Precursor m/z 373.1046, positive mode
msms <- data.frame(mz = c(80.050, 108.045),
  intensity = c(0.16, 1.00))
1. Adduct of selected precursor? [M+H]+
2. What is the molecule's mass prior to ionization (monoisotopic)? 372.0965
3. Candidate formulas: C15H17FN2O8 (+1.2 ppm), C16H16ClF3N4O (+2.3 ppm), C20H21O3PS (+6.5 ppm); 149 CHNOPSFCl formulas within 10 ppm
4. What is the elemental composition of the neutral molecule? C16H16ClF3N4O
5. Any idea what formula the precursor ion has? C16H17ClF3N4O+
6. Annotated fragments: 108.045 C6H6NO+; 80.050 C5H6N+
7. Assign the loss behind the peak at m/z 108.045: C10H11ClF3N3
8. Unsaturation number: 9
9. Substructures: amide, pyridine, piperazine, trifluoromethyl, aryl chloride
10. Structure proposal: Cn1cccc1C(=O)N1CCN(c2ncc(C(F)(F)F)cc2Cl)CC1
11. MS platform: Bruker timsTOF Pro 2
12. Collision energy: 60 eV
13. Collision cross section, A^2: 179.4
